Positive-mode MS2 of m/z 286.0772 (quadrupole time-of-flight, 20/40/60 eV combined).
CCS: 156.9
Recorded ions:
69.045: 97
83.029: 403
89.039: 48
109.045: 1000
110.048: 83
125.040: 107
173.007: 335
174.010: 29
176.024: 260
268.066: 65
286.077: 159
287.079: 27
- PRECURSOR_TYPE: [M+H]+
- Monoisotopic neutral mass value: 285.0696
- What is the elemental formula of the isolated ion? C10H13FN5O2S+
- Interpreted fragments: 268.066 C10H11FN5OS+, 176.024 C3H6N5O2S+, 173.007 C7H6FO2S+, 109.045 C7H6F+, 89.039 C7H5+
- Looking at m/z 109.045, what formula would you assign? C7H6F+
- Losses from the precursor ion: H2O (water) to 268.066
- Are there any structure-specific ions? 109.045 = fluorobenzyl
- Anyone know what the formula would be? C10H12FN5O2S
- What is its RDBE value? 7
- Which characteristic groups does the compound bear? sulfonamide; benzene ring; aryl fluoride
- Assigned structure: Cc1cccc(F)c1S(=O)(=O)NCc1nnn(C)n1
